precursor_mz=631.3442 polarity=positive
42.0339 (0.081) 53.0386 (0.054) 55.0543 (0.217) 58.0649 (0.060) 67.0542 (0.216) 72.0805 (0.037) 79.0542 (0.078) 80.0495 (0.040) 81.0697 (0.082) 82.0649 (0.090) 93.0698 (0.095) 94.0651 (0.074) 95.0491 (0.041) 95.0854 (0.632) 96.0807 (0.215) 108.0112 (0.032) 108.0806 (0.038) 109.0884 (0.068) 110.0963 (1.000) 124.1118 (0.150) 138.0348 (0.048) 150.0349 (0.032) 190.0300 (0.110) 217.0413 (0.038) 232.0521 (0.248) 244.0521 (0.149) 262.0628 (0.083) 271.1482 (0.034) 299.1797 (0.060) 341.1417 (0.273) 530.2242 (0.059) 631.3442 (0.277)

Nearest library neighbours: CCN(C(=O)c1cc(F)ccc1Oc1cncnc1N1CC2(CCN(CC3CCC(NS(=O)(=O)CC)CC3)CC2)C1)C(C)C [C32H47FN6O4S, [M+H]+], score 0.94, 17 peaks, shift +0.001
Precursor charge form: [M+H]+
Candidate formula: C32H47FN6O4S
MS2 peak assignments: 341.1417 C18H18FN4O2+, 110.0963 C7H12N+, 95.0854 C7H11+
Hydrogen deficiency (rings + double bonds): 12
SMILES: N1(CC2CCC(NS(C)(=O)=O)CC2)CCC2(CC1)CN(c1ncncc1Oc1ccc(F)cc1C(=O)N(C(C)C)C(C)C)C2
Instrument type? Orbitrap ID-X, MSn scans merged into one pseudo-MS2
Which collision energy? merged NCE 20/40/60
